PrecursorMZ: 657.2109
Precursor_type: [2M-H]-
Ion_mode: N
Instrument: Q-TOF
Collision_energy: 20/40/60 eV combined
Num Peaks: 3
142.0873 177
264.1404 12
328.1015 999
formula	C15H20FNO4S
fragments	142.0873 C7H12NO2-
smiles	Cc1ccc(CS(=O)(=O)N2CCCC(CC(=O)O)C2)cc1F
